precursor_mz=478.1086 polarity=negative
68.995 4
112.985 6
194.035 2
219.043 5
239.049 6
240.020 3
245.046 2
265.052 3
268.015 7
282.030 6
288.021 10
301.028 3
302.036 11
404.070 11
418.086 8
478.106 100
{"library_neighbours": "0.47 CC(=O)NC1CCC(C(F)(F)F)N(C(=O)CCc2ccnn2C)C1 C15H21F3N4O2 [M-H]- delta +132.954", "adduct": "[M-H]-", "candidate_formulas": "C24H19ClFN5O3 (-0.4 ppm), C19H24F2NO9P (+0.4 ppm), C16H29Cl2FN3O6P (+0.8 ppm), C15H28F6NO3PS2 (+1.3 ppm), C30H14FN5O (-4.9 ppm); 180 CHNOPSFCl formulas within 5 ppm", "formula": "C24H19ClFN5O3", "fragments": "418.086 C22H14ClFN5O-; 404.070 C24H11ClN5-", "groups": "alcohol, nitrile, benzene ring, pyridine, aryl fluoride, aryl chloride", "name": "HBV-IN-4", "smiles": "N#Cc1ccc(Cn2nc(-c3cc(Cl)c(NCC(O)CO)nc3F)c3ccccc3c2=O)cc1", "instrument": "Orbitrap ID-X, MSn scans merged into one pseudo-MS2", "collision_energy": "NCE 20/40/45/60 merged"}
